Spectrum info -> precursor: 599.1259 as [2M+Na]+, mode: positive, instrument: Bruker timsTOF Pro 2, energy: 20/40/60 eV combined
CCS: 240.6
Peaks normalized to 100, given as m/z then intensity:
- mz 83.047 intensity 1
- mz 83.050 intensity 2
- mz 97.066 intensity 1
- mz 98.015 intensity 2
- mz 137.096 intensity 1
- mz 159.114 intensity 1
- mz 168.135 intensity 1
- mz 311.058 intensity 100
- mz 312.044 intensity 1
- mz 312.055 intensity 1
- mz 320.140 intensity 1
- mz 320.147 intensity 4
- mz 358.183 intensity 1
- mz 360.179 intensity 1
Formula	C13H12N4O2S
Smiles	Cn1ncnc1NS(=O)(=O)c1ccc2ccccc2c1
